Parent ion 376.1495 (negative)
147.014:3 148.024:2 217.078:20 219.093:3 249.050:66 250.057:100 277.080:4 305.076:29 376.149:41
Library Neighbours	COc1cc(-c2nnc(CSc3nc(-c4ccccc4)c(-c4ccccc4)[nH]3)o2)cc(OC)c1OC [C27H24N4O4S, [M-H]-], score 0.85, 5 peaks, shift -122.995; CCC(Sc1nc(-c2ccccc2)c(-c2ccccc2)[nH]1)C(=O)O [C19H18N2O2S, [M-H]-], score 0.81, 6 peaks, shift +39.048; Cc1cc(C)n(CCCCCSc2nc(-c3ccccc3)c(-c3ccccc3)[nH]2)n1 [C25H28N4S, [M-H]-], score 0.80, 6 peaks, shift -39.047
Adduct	[M-H]-
Formula	C22H23N3OS
Smiles	CC(Sc1nc(-c2ccccc2)c(-c2ccccc2)[nH]1)C(=O)N1CCCC1
Instrument	Bruker timsTOF Pro 2
Collision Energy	stepped 20/40/60 eV
Ccs	197.0
